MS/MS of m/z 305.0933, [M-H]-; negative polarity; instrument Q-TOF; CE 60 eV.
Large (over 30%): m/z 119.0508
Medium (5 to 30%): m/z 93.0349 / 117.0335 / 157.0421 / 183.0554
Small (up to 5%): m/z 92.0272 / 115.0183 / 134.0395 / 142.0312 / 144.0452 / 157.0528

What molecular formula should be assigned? C18H14N2O3. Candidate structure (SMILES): Oc1ccc(CCc2nc(-c3cc4ccccc4o3)no2)cc1. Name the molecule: 4-{2-[3-(1-benzofuran-2-yl)-1,2,4-oxadiazol-5-yl]ethyl}phenol.
